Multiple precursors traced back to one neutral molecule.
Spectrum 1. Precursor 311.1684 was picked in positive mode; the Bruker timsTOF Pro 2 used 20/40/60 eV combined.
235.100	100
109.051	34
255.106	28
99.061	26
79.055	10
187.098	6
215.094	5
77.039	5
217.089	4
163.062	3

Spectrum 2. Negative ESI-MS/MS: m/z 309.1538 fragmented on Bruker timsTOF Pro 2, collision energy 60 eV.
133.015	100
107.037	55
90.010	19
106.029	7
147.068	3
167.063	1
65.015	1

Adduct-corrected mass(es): 310.1611 from 311.1684 as [M+H]+; 310.1611 from 309.1538 as [M-H]-.
1. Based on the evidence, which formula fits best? C15H20F2N4O
2. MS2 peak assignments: from the [M-H]- precursor, 133.015 C5HN4O-, 107.037 C4H3N4-, 90.010 C4N3-
3. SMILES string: CC(C)(C)n1cc(C#N)c(NC(=O)C2CCC(F)(F)CC2)n1
